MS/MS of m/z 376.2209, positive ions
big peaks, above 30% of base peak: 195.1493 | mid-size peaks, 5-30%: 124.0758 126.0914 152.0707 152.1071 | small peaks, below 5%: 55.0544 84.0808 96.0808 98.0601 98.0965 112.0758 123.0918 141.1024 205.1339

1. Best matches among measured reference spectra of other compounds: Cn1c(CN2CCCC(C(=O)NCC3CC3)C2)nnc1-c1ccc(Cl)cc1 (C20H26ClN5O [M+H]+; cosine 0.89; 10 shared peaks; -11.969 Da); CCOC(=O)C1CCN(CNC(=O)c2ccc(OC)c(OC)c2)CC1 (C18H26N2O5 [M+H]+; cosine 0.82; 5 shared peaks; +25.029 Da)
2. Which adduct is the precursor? [M+H]+
3. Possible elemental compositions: C19H32F2NO2P (-0.7 ppm), C18H28F3N3O2 (+0.7 ppm), C16H25N9O2 (+1.3 ppm), C16H33F3NO3P (-3.7 ppm), C10H27F2N9O4 (-4.8 ppm); 20 CHNOPSFCl formulas within 5 ppm
4. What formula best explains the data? C18H28F3N3O2
5. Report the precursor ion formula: C18H29F3N3O2+
6. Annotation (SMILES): C1CC1CNC(=O)C1CCCN(CC(=O)N2CCCC(C(F)(F)F)C2)C1
7. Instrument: Orbitrap ID-X
8. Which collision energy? 45% (normalized)
